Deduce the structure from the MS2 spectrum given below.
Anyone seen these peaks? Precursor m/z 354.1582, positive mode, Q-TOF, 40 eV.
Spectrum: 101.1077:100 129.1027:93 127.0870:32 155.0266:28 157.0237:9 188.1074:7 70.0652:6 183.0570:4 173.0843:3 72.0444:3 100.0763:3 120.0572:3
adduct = [M+H]+
formula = C17H24ClN3O3
smiles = C(CNC(=O)N1CCCN(C)C(=O)C1)c1cc(Cl)ccc1OCC
name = N-[2-(5-chloro-2-ethoxyphenyl)ethyl]-4-methyl-3-oxo-1,4-diazepane-1-carboxamide
